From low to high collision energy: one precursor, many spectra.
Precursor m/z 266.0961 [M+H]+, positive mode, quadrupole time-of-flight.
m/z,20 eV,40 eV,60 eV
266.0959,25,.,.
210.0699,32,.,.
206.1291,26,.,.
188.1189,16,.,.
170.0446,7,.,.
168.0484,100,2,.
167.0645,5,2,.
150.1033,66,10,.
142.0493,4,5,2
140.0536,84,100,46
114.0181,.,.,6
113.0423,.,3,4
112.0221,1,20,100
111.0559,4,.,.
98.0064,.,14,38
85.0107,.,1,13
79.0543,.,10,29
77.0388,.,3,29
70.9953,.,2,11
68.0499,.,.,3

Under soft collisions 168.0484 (C8H10NOS+) leads; under hard collisions 112.0221 (C5H6NS+) leads.
Molecular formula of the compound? C12H15N3O2S. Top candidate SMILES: CCc1nc(Cn2c3c(sc2=O)CCCC3)no1.
